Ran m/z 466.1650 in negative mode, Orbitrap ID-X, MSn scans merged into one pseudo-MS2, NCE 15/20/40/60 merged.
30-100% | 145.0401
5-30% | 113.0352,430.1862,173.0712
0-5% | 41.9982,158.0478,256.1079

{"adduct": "[M+Cl]-", "candidate_formulas": "C24H25N5O3 (-0.3 ppm), C16H27ClFN9O2 (-1.0 ppm), C18H30ClN5O5 (+4.8 ppm), C14H32ClFN7O3P (-4.8 ppm); 58 CHNOPSFCl formulas within 5 ppm", "formula": "C24H25N5O3", "fragments": "173.0712 C10H9N2O-; 145.0401 C8H5N2O-; 113.0352 C4H5N2O2-", "diagnostic_ions": "41.9982 = cyanate", "class": "Organic acids and derivatives > Carboxylic acids and derivatives", "smiles": "CC(NC(=O)C(C)n1cnc2ccccc2c1=O)C(=O)NCCc1c[nH]c2ccccc12"}
